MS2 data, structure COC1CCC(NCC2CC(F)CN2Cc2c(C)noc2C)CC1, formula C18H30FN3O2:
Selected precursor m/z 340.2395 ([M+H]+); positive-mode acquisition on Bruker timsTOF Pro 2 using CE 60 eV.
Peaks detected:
intense (30-100%): [102.0720 68.0503 110.0607]
moderate (5-30%): [82.0659 81.0706]
faint (0-5%): [80.0503 79.0551]
